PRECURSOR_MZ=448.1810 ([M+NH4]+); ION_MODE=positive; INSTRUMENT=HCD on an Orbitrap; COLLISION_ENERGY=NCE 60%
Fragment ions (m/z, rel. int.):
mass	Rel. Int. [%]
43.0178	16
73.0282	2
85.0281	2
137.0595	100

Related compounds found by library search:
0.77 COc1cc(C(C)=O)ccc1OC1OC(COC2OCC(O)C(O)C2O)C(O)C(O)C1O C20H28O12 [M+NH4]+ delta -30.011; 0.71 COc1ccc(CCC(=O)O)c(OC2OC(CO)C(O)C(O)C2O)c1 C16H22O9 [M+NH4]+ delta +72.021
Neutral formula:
C19H26O11
Which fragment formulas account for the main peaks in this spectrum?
137.0595 C8H9O2+, 43.0178 C2H3O+
Compound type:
Carbohydrates and carbohydrate conjugates
SMILES:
CC(=O)c1ccc(OC2OC(COC3OCC(O)C(O)C3O)C(O)C(O)C2O)cc1
Record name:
Bungeiside C
Most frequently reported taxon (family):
Asteraceae
